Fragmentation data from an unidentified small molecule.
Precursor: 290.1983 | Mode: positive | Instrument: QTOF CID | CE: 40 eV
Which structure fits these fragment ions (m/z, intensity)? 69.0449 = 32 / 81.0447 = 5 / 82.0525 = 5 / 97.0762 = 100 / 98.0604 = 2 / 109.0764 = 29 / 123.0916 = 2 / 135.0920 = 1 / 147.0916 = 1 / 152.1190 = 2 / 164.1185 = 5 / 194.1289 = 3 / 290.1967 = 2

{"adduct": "[M+H]+", "formula": "C15H23N5O", "smiles": "c1(C2OCCC2NCc2cncn2CC)cn(C)nc1C"}
